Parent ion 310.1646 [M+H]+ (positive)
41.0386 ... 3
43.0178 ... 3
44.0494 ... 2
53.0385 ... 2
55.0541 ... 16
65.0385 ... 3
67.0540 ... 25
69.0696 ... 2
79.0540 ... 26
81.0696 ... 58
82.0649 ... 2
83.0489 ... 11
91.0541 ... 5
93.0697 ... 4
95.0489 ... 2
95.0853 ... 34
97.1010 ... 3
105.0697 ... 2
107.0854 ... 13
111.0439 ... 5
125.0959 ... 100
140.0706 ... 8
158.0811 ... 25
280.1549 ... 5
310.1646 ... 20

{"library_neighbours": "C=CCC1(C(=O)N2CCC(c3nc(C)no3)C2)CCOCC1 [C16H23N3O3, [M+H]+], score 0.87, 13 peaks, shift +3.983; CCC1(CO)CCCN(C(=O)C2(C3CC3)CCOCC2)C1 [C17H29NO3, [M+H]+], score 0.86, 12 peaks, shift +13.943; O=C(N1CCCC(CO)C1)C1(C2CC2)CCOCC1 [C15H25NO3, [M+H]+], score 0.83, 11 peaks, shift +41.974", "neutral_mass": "309.1576", "formula": "C16H23NO5", "fragments": "125.0959 C8H13O+, 95.0853 C7H11+, 81.0696 C6H9+, 79.0540 C6H7+, 67.0540 C5H7+", "rdbe": "6", "groups": "carboxylic acid, amide, pyrrolidine", "smiles": "O=C(O)C12COCC1CN(C(=O)C1(C3CC3)CCOCC1)C2", "instrument": "Orbitrap ID-X, MSn scans merged into one pseudo-MS2", "collision_energy": "merged NCE 20/30/40/60"}
